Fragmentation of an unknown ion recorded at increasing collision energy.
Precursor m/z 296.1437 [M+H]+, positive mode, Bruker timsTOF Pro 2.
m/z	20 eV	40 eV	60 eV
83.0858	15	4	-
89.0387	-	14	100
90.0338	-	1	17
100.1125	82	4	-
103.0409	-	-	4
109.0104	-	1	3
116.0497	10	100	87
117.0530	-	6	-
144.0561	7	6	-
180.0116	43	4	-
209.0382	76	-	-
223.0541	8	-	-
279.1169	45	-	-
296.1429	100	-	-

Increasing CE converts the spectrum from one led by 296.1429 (C14H22N3O2S+) to one led by 89.0387 (C7H5+).
- Best-fit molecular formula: C14H21N3O2S
- Compound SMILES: CCCCC(CN)NS(=O)(=O)c1ccc(C#N)cc1C
